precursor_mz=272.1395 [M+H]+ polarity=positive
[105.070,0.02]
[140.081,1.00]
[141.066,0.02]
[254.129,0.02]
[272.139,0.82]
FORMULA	C15H17N3O2
FRAGMENTS	140.081 C6H10N3O+
INSTRUMENT	Orbitrap ID-X
COLLISION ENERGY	20% (normalized)
